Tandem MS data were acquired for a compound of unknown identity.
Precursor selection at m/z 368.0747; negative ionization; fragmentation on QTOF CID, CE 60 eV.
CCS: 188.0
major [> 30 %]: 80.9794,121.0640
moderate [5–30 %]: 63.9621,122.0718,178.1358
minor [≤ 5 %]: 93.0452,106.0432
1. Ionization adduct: [M-H]-
2. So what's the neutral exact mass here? 369.0817
3. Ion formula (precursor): C15H18N3O4S2-
4. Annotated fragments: 178.1358 C10H16N3-, 122.0718 C6H8N3-, 80.9794 C4HS-, 63.9621 O2S-
5. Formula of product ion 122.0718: C6H8N3-
6. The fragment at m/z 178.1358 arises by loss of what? C5H2O4S2
7. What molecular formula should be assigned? C15H19N3O4S2
8. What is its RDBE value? 8
9. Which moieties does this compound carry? carboxylic acid, aniline nitrogen, sulfonamide, thiophene, pyrazole
10. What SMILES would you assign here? c1(NS(=O)(=O)c2cc(C(=O)O)cs2)cnn(CC(C)C)c1C1CC1
11. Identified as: 5-{[5-cyclopropyl-1-(2-methylpropyl)-1H-pyrazol-4-yl]sulfamoyl}thiophene-3-carboxylic acid
